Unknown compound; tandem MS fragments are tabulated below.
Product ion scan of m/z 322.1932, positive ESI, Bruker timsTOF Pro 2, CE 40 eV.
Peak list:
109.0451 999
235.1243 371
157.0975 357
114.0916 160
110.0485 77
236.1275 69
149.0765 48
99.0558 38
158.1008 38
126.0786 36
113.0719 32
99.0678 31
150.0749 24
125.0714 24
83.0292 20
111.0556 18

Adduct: [M+H]+
Neutral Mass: 321.1853
Precursor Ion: C17H25FN3O2+
Neutral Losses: C4H9NO (morpholine) to 235.1243
Formula: C17H24FN3O2
Rdbe: 7
Smiles: C1CN(CCNC(=O)N(Cc2ccccc2F)C2CC2)CCO1
Name: 3-cyclopropyl-3-[(2-fluorophenyl)methyl]-1-[2-(morpholin-4-yl)ethyl]urea
